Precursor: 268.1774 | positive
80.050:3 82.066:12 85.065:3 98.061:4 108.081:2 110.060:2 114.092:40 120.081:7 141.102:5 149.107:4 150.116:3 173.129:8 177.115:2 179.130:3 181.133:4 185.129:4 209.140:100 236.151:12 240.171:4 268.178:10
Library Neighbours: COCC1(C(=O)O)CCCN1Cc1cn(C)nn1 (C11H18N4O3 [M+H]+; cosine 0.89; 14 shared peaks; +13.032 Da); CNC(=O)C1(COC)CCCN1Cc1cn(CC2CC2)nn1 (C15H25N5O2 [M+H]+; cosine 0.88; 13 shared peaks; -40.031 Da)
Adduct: [M+H]+
Formula: C12H21N5O2
Precursor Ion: C12H22N5O2+
Neutral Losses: CH4O (methanol) to 236.151
Smiles: CNC(=O)C1(COC)CCCN1Cc1cn(C)nn1
Name: 2-(methoxymethyl)-N-methyl-1-[(1-methyl-1H-1,2,3-triazol-4-yl)methyl]pyrrolidine-2-carboxamide
Instrument: Bruker timsTOF Pro 2
Collision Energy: 20/40/60 eV combined
Ccs: 160.3
